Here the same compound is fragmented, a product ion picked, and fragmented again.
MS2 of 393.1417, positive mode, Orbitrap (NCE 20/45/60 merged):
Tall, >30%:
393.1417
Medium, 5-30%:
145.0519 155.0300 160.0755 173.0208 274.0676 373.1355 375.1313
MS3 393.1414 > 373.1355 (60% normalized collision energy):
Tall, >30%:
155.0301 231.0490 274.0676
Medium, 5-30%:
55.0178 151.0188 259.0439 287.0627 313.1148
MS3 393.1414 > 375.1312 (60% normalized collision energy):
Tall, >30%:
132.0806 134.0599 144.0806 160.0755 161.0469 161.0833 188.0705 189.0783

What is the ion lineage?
C20H20F3N2O3+ -(FH)-> C20H19F2N2O3+
C20H20F3N2O3+ -(H2O)-> C20H18F3N2O2+
ADDUCT	[M+H]+
FORMULA	C20H19F3N2O3
SMILES	COc1ccc(NC(=O)c2cccc(C(F)(F)F)c2)cc1N1CCCCC1=O
